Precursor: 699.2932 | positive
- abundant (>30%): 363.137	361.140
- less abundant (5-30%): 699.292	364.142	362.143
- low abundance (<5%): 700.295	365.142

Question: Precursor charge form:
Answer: [2M+Na]+
Question: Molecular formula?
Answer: C16H23ClN4O2
Question: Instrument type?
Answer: Bruker timsTOF Pro 2
Question: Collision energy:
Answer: 20/40/60 eV combined
Question: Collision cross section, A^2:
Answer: 264.4
